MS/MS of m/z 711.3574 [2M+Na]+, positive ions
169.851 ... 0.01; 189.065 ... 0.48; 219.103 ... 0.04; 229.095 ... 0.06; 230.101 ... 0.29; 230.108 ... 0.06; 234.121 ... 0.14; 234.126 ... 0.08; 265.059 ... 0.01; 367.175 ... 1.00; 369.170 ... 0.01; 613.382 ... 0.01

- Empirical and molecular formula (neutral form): C18H24N4O3
- Propose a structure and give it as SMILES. O=C(c1cc(CCC)on1)N1CCC(Oc2cccnc2N(C)C)C1
- Which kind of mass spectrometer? Bruker timsTOF Pro 2
- Energy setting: 60 eV
- CCS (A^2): 269.3
